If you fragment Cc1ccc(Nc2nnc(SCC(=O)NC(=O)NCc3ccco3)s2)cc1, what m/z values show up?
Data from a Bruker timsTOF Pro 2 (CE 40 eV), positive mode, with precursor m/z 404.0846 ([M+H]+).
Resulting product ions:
81.034 26
132.069 23
133.076 13
150.038 100
160.088 13
188.083 22
264.027 17
307.032 37
